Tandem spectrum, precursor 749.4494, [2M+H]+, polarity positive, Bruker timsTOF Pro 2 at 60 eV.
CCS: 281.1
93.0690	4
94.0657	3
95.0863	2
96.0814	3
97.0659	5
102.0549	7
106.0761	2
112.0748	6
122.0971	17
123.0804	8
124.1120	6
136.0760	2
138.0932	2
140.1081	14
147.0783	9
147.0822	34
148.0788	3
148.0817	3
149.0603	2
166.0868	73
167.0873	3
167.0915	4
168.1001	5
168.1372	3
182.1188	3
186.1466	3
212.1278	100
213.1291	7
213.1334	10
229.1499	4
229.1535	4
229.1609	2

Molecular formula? C21H30N2O4. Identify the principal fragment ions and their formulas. 166.0868 C9H12NO2+; 147.0822 C10H11O+; 122.0971 C8H12N+. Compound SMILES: CCOC1CC(O)C12CCN(C(=O)NC1COc3c1ccc(C)c3C)CC2.
